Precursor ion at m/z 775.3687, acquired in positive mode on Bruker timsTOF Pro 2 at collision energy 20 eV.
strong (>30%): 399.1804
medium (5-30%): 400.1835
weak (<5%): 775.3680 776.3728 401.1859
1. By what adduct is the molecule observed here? [2M+Na]+
2. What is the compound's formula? C22H24N4O2
3. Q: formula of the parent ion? C44H48N8NaO4+
